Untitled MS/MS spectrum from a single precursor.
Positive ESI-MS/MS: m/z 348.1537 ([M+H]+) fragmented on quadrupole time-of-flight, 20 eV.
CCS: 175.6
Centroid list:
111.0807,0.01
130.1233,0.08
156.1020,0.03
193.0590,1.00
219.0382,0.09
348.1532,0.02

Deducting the [M+H]+ adduct from the precursor gives 348.1537 - 1.0073 = 347.1464 Da.
Taking C15H20F3N3O3 from the 62 candidates at 10 ppm (+2.2 ppm error, RDBE 6).
Identify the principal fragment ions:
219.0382 C8H6F3N2O2+, loss of C7H15NO
193.0590 C7H8F3N2O+, loss of C8H13NO2
130.1233 C7H16NO+, loss of C8H5F3N2O2
The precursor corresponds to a C15H20F3N3O3 species with structure O=C(NCCC1CCCCO1)Nc1cccn(CC(F)(F)F)c1=O.
